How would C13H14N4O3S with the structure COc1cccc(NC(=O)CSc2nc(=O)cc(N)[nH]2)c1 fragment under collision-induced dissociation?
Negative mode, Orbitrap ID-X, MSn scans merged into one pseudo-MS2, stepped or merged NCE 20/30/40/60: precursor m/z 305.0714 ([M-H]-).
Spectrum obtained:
-----
57.9755 -> I=13
65.9984 -> I=16
104.0381 -> I=78
110.0360 -> I=5
132.0329 -> I=100
147.0564 -> I=77
156.0236 -> I=13
231.0886 -> I=77
-----
